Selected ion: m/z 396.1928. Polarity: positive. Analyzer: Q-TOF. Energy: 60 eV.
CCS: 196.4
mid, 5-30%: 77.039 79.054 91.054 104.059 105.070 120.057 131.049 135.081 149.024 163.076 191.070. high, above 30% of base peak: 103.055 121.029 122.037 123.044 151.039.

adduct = [M+H]+
neutral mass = 395.1845
precursor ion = C22H26N3O4+
fragments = 151.039 C8H7O3+, 121.029 C7H5O2+, 103.055 C8H7+
diagnostic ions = 77.039 = phenyl
formula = C22H25N3O4
rdbe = 12
smiles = c1c(C(=O)N2CCC(C(=O)Nc3ccccn3)CC2)ccc(OCC=C)c1OC
